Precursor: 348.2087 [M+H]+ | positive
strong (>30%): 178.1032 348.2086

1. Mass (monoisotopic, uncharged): 347.2009
2. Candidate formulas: C10H28F2N7O2P (+1.2 ppm), C19H26FN3O2 (+1.5 ppm), C17H31FNO3P (-3.3 ppm), C16H27F6N (-9.6 ppm); 28 CHNOPSFCl formulas within 10 ppm
3. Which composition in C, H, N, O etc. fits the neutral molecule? C19H26FN3O2
4. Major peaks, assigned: 178.1032 C11H13FN+
5. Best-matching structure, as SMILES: CC(=O)NC1CCCN(C(=O)CN2CCCc3c(C)ccc(F)c32)C1
6. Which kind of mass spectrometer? Bruker timsTOF Pro 2
7. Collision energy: 20 eV
8. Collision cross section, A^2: 180.6
